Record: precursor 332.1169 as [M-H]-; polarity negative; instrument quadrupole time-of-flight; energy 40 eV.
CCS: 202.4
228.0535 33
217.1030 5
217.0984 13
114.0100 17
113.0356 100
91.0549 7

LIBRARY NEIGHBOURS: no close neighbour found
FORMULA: C17H20ClN3O2
FRAGMENTS: 228.0535 C9H11ClN3O2-; 217.0984 C12H13N2O2-; 114.0100 C5H5ClN-; 113.0356 C4H5N2O2-; 91.0549 C7H7-
GROUPS: amide, benzene ring, aryl chloride
SMILES: CC(NC(=O)c1cc(Cl)cn1C)C(=O)NCCc1ccccc1
